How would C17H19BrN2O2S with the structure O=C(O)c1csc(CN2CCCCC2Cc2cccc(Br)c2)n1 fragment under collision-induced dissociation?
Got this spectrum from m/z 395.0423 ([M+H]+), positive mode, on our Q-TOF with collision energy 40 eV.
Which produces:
266.0544: 1.00 [C13H17BrN+]
192.9661: 0.02 [C9H6Br+]
168.9652: 0.10 [C7H6Br+]
96.0831: 0.02
84.0815: 0.07 [C5H10N+]
CCS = 176.1
